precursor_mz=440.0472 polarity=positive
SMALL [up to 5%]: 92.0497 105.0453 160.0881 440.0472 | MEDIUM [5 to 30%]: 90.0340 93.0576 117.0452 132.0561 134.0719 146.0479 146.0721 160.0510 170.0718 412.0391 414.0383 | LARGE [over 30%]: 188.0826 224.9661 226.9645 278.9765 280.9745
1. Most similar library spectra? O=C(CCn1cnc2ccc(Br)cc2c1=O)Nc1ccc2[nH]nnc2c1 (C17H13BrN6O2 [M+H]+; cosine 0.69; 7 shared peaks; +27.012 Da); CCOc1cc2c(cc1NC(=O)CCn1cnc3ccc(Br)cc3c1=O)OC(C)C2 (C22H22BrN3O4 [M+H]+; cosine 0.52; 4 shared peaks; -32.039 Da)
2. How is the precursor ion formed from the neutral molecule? [M+H]+
3. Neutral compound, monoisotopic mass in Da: 439.0392
4. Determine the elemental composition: C18H14BrN7O2
5. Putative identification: 3-(6-bromo-4-oxo-3,4-dihydroquinazolin-3-yl)-N-[3-(1H-1,2,3,4-tetrazol-1-yl)phenyl]propanamide
6. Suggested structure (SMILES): O=C(CCn1cnc2ccc(Br)cc2c1=O)Nc1cccc(-n2cnnn2)c1
7. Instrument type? Bruker timsTOF Pro 2
8. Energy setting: stepped 20/40/60 eV
9. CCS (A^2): 188.3
